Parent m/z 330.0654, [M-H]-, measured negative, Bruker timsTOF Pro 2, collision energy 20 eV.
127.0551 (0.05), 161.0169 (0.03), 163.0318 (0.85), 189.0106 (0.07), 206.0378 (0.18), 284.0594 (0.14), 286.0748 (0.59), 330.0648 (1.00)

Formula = C16H14ClN3O3
Fragments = 286.0748 C15H13ClN3O-, 284.0594 C15H11ClN3O-, 206.0378 C11H9ClNO-, 189.0106 C11H6ClO-, 163.0318 C10H8Cl-, 161.0169 C10H6Cl-, 127.0551 C10H7-
Name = 2-(3-{4-chloro-1H,1aH,6H,6aH-cyclopropa[a]indene-1-amido}-1H-pyrazol-1-yl)acetic acid
Smiles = O=C(O)Cn1ccc(NC(=O)C2C3Cc4cc(Cl)ccc4C32)n1
